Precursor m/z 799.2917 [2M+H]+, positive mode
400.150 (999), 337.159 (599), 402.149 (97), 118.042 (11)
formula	C21H22FN3O2S
smiles	CS(=O)Cc1cccc(C(=O)N2CCC(c3nc4c(F)cccc4[nH]3)CC2)c1
instrument	Bruker timsTOF Pro 2
collision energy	20/40/60 eV combined
ccs	261.4
